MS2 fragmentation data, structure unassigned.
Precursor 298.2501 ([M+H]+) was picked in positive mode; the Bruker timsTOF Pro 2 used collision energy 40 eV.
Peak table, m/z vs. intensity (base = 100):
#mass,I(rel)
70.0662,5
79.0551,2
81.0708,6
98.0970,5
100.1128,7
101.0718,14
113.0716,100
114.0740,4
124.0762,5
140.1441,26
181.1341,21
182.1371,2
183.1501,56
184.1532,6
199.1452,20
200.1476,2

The [M+H]+ assignment implies a neutral mass of 298.2501 - 1.0073 = 297.2428 Da.
Against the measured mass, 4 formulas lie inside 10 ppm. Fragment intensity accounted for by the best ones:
C16H31N3O2 +4.0 ppm, 95%
C11H29F2N7 -8.2 ppm, 3%
C9H28FN9O +9.2 ppm, 10%
C21H31N -9.5 ppm, 18%
The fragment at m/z 113.0716 argues against C21H31N, since only C16H31N3O2 gives a fit, namely C5H9N2O+.
Consensus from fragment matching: C16H31N3O2 (+4.0 ppm error, RDBE 3).
Diagnostic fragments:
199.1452 C10H19N2O2+, loss of C6H13N
183.1501 C10H19N2O+, loss of C6H13NO
181.1341 C10H17N2O+, loss of C6H15NO
140.1441 C9H18N+, loss of C7H14N2O2
113.0716 C5H9N2O+, loss of C11H23NO
101.0718 C4H9N2O+, loss of C12H23NO
100.1128 C6H14N+, loss of C10H18N2O2
98.0970 C6H12N+, loss of C10H20N2O2
81.0708 C6H9+, loss of C10H23N3O2
Our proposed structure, CC1CCN(C(C)CNC(=O)NCCC2(O)CCC2)CC1, matches the formula C16H31N3O2.
